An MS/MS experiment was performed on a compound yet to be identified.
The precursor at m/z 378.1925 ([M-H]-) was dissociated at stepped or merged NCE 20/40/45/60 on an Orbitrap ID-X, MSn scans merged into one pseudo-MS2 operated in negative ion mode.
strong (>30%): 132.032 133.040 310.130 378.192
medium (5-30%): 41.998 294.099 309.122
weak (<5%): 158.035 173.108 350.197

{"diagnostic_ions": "41.998 = cyanate", "formula": "C21H25N5O2", "smiles": "CN(C)c1cc(CNC(=O)c2ccc3c(c2)[nH]c(=O)n3C2CCCC2)ccn1"}
